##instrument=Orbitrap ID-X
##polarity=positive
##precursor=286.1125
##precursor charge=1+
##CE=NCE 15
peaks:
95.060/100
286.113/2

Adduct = [M+H-H2O]+
Candidate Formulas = C9H20F2N3O4P (-0.5 ppm), C10H20ClF2N3O3 (-1.1 ppm), C14H17N5OS (+1.3 ppm), C9H21NO10 (-2.5 ppm), C12H19FN3O3P (+3.2 ppm); 19 CHNOPSFCl formulas within 5 ppm
Formula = C14H17N5OS
Fragments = 95.060 C5H7N2+
Rdbe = 9
Smiles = Cn1cc(Cn2cc(CC(C)(O)c3cccs3)nn2)cn1
